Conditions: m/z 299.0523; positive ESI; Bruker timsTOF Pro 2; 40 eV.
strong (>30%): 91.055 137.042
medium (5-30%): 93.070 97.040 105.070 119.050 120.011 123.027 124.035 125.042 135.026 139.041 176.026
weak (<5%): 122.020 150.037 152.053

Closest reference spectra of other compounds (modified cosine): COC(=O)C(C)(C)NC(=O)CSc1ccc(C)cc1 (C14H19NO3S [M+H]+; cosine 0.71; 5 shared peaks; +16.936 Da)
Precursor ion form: [M+H]+
What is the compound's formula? C12H14N2O3S2
Ion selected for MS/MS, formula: C12H15N2O3S2+
For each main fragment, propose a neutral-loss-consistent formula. 137.042 C8H9S+; 97.040 C4H5N2O+; 91.055 C7H7+
Molecular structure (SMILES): c1(SCc2nc(CS(C)(=O)=O)no2)cccc(C)c1
